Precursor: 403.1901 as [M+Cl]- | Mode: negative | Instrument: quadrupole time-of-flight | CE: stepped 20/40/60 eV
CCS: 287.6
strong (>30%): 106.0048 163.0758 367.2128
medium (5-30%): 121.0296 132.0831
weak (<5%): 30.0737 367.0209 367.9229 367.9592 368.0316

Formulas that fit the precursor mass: C21H28N4O2 (-1.4 ppm), C18H37FO2S2 (-3.3 ppm), C16H31F3N4S (-3.9 ppm), C15H33ClN4O4 (+4.5 ppm), C15H30F2N4O4 (-7.6 ppm); 38 CHNOPSFCl formulas within 10 ppm. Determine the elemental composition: C21H28N4O2. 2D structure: c1(C(CNc2oc(CC(C)C)nc2C#N)N2CCOCC2)ccc(C)cc1. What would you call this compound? 5-{[2-(4-methylphenyl)-2-(morpholin-4-yl)ethyl]amino}-2-(2-methylpropyl)-1,3-oxazole-4-carbonitrile.
